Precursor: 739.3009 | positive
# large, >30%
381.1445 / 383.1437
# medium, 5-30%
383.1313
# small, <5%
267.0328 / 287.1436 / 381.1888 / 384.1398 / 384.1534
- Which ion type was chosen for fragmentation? [2M+Na]+
- Give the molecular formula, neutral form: C19H23ClN4O
- Annotated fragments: 381.1445 C19H23ClN4NaO+
- Which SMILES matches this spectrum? Cc1nc(N2CC3CC(NC(=O)C4CC4(C)C)C3C2)c(Cl)cc1C#N
- MS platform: Bruker timsTOF Pro 2
- Collision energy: 20/40/60 eV combined
- Collision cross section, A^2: 266.1
